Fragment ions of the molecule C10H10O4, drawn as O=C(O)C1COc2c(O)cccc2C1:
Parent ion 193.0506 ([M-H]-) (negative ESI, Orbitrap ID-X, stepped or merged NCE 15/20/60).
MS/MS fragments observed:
108.0219,8.7 "C6H4O2-"
134.0377,17.5 "C8H6O2-"
149.0601,100.0
